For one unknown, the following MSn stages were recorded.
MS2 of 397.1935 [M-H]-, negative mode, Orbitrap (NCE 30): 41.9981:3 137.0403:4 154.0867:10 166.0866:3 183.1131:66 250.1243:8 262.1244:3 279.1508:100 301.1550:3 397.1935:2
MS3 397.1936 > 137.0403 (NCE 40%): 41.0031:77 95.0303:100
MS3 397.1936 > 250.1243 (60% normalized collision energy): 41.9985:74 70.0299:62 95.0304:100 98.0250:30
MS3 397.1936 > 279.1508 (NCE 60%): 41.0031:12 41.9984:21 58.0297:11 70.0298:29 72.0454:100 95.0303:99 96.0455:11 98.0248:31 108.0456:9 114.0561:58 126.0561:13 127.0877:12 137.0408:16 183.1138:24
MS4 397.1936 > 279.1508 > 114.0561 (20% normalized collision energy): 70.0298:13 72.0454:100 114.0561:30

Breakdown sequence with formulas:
C23H26FN2O3- -(C15H20N2O2)-> C8H6FO-
C23H26FN2O3- -(C9H9NO)-> C14H17FNO2-
Question: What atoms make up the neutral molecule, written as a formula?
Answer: C23H27FN2O3
Question: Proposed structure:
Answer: c1cc(F)ccc1C(C)(O)CNC(=O)C1CCCN(C(=O)Cc2ccccc2)C1
